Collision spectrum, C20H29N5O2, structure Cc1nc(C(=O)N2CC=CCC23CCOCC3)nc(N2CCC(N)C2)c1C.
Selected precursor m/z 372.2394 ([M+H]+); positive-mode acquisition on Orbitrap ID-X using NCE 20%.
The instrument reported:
372.239=1.00 "C20H30N5O2+"
236.151=0.14 "C11H18N5O+"
